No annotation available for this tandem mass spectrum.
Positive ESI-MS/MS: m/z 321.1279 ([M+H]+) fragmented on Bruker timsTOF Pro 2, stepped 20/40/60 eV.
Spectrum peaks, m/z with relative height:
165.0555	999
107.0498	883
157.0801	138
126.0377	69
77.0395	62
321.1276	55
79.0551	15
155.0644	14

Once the [M+H]+ adduct is accounted for, M = 321.1279 - 1.0073 = 320.1206 Da.
Only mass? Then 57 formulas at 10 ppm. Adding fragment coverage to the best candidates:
C11H15F3N6O2 -0.7 ppm, 100%
C9H20N8OS2 +1.5 ppm, 100%
C16H20N2O3S +3.6 ppm, 100%
Fragment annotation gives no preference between C16H20N2O3S and C11H15F3N6O2; C16H20N2O3S is the formula (+3.6 ppm, RDBE 8).
So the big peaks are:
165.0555 C9H9O3+, loss of C7H12N2S
157.0801 C7H13N2S+, loss of C9H8O3
126.0377 C6H8NS+, loss of C10H13NO3
107.0498 C7H7O+, loss of C9H14N2O2S; hydroxybenzyl
77.0395 C6H5+, loss of C10H16N2O3S; phenyl
Output: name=2-[4-({[(2-ethyl-1,3-thiazol-4-yl)methyl](methyl)amino}methyl)phenoxy]acetic acid; formula=C16H20N2O3S; smiles=CCc1nc(CN(C)Cc2ccc(OCC(=O)O)cc2)cs1
